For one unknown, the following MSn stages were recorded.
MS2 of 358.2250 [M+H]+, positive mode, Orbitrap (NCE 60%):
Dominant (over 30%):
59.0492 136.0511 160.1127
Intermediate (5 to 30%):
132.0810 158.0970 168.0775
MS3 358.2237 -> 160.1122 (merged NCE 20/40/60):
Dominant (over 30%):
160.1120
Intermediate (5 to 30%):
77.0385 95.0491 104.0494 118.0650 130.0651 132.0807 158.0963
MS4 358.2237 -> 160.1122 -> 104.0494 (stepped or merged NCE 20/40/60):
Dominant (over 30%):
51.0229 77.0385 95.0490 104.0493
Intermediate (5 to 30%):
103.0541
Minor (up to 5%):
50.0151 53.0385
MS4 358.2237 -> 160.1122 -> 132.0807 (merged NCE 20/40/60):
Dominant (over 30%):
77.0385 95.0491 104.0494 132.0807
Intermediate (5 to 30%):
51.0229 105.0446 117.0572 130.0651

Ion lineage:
C19H28N5O2+ -(C8H14N4O2)-> C11H14N+ -(C4H8)-> C7H6N+
C19H28N5O2+ -(C8H14N4O2)-> C11H14N+ -(C2H4)-> C9H10N+
Question: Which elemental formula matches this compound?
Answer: C19H27N5O2
Question: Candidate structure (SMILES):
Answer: C1CC(N(C)C(=O)Nc2ccn(CCOC)n2)CN(c2ccccc2)C1
